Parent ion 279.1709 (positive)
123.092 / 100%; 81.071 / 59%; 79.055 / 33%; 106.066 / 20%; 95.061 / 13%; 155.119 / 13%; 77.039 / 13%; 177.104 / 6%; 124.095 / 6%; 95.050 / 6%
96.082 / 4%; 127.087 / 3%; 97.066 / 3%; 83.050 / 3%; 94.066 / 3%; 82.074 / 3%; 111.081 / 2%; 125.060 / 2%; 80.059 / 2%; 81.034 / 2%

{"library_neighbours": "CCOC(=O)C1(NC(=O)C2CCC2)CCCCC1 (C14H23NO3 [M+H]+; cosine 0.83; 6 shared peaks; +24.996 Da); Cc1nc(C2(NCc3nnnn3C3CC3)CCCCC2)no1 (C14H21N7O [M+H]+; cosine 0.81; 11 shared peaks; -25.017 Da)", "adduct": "[M+H]+", "neutral_mass": "278.1630", "formula": "C15H22N2O3", "fragments": "123.092 C7H11N2+; 81.071 C6H9+; 79.055 C6H7+", "smiles": "COCC1(c2noc(C3CC34CCOC4)n2)CCCC1", "instrument": "Bruker timsTOF Pro 2", "collision_energy": "40 eV", "ccs": "165.4"}
